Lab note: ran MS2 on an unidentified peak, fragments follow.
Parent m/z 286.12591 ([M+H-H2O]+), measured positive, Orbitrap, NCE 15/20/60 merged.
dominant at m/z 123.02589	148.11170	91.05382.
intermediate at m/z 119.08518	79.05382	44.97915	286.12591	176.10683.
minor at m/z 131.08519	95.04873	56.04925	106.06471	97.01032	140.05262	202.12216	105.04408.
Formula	C17H21NO2S
Smiles	CCC(C(=O)NCCC(O)c1cccs1)c1ccccc1
